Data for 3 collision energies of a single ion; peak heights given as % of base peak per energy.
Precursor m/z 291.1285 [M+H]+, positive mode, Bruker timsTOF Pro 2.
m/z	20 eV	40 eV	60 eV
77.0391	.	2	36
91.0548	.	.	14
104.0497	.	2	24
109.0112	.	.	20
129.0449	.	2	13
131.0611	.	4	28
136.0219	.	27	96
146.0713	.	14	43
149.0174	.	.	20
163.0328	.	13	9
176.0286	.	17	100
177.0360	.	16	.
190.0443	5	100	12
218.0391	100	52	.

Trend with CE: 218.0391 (C10H8N3OS+) dominant early, 176.0286 (C8H6N3S+) dominant late.
Fragmentation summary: 218.0391 C10H8N3OS+; 190.0443 C9H8N3S+; 176.0286 C8H6N3S+; 146.0713 C8H8N3+; 129.0449 C8H5N2+; 77.0391 C6H5+. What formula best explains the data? C14H18N4OS. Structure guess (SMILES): CC(C)CNC(=O)CSc1nncn1-c1ccccc1.
